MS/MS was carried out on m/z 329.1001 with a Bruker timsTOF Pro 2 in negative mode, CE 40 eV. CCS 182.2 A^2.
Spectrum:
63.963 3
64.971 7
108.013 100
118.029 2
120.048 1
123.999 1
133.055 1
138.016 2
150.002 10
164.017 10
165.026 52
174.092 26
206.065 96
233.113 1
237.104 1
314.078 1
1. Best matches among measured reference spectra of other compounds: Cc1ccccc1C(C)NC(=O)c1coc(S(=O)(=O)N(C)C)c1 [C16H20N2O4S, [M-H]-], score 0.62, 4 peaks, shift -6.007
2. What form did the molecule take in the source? [M-H]-
3. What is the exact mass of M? 330.1072
4. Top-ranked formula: C14H22N2O3S2
5. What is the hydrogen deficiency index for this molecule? 5
6. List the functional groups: tertiary amine; sulfonamide; benzene ring; pyrrolidine
7. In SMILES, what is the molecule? CCNS(=O)(=O)C1CCN(Cc2ccc(S(C)=O)cc2)C1
8. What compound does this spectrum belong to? N-ethyl-1-[(4-methanesulfinylphenyl)methyl]pyrrolidine-3-sulfonamide
